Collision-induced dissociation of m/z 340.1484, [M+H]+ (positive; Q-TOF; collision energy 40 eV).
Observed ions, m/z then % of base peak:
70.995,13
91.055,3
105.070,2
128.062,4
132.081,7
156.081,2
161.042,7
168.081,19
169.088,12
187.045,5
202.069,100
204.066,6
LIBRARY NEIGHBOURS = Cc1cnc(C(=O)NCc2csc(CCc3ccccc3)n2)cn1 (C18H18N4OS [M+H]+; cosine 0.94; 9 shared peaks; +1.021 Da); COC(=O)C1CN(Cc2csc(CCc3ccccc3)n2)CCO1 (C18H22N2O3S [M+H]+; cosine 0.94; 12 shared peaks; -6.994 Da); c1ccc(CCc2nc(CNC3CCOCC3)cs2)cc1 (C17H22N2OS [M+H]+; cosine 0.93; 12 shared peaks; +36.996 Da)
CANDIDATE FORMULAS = C19H21N3OS (+1.7 ppm), C13H24Cl2FN5 (+5.4 ppm), C20H22NO2P (+6.8 ppm); 48 CHNOPSFCl formulas within 10 ppm
FORMULA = C19H21N3OS
FRAGMENTS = 202.069 C12H12NS+, 187.045 C11H9NS+
DIAGNOSTIC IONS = 91.055 = benzyl/tropylium
RDBE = 11
GROUPS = amide; nitrile; benzene ring; thiazole
SMILES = N#CC1(C(=O)NCc2csc(CCc3ccccc3)n2)CCCC1
NAME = 1-cyano-N-{[2-(2-phenylethyl)-1,3-thiazol-4-yl]methyl}cyclopentane-1-carboxamide
